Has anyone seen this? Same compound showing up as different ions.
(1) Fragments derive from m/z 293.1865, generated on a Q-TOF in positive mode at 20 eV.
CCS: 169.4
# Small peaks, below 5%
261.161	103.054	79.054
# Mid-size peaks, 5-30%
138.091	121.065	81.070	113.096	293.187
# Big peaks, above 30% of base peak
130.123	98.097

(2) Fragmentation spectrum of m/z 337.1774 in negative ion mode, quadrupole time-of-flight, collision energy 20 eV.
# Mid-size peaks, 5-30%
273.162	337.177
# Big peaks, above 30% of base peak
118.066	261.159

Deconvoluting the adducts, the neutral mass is 292.1792 from 293.1865 as [M+H]+; 292.1792 from 337.1774 as [M+HCOO]-.
FORMULA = C16H24N2O3
FRAGMENTS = from the [M+H]+ precursor, 138.091 C8H12NO+; 130.123 C7H16NO+; 121.065 C8H9O+; 98.097 C6H12N+; 81.070 C6H9+
SMILES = COC1CCCCC1NC(=O)NC(CO)c1ccccc1
